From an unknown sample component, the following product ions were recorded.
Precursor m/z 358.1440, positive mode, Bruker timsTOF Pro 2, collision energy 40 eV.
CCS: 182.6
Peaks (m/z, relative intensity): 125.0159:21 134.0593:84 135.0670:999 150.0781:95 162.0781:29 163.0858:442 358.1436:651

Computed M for [M+H]+: 358.1440 - 1.0073 = 357.1367
Formula: C18H20ClN5O, +3.0 ppm, RDBE 11 (one of 71 candidates at 10 ppm).
Fragment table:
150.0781 C6H8N5+, loss of C12H13ClO
135.0670 C6H7N4+, loss of C12H14ClNO
The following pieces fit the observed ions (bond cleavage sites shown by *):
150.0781 *Nc1ccc2nnc(C)n2n1
135.0670 *c1ccc2nnc(C)n2n1
What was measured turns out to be Cc1nnc2ccc(NCC3(c4cccc(Cl)c4)CCOCC3)nn12, i.e. C18H20ClN5O.
Isomers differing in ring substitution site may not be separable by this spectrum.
